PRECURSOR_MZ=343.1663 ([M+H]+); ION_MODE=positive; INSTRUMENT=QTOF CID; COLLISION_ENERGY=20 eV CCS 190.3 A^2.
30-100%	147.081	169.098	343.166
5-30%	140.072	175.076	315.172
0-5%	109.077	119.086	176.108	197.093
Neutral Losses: CO (carbon monoxide) to 315.172
Formula: C19H22N2O4
Smiles: C1c2cc(C)c(C)cc2OC1C(=O)N1CC(c2cc(COC)on2)C1
